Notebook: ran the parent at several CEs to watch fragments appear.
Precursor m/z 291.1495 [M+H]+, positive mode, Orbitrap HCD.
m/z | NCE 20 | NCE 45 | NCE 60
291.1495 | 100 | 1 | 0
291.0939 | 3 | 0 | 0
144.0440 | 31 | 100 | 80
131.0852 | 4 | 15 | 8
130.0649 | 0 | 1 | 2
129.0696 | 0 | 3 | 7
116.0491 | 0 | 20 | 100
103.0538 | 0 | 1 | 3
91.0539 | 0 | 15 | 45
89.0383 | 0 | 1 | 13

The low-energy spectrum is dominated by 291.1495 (C19H19N2O+), the high-energy spectrum by 116.0491 (C8H6N+).
1. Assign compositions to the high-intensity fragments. 144.0440 C9H6NO+, 131.0852 C10H11+, 116.0491 C8H6N+, 91.0539 C7H7+, 89.0383 C7H5+
2. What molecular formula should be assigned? C19H18N2O
3. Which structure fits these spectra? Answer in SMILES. N1(C(=O)c2cccc(C#N)c2C)CCC(c2ccccc2)C1
